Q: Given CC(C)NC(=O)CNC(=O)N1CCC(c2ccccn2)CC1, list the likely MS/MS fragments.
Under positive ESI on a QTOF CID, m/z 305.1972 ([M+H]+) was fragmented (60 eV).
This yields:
+++ [above 30% of base peak]: 117.0578 118.0655 130.0657 131.0733 146.0971 | ++ [5-30%]: 91.0548 106.0658 120.0806 144.0813 189.1028 | + [below 5%]: 93.0580 161.1082
